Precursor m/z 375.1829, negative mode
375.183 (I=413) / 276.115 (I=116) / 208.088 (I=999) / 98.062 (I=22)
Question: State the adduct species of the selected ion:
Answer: [M-H]-
Question: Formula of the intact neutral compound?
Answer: C22H24N4O2
Question: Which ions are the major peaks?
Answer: 276.115 C17H14N3O-; 208.088 C13H10N3-
Question: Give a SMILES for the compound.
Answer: c1cccc2[nH]c(-c3ccccc3NC(=O)CC(C)N3CCCCC3=O)nc12
Question: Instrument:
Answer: Bruker timsTOF Pro 2
Question: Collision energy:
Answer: 20/40/60 eV combined
Question: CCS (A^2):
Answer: 187.7
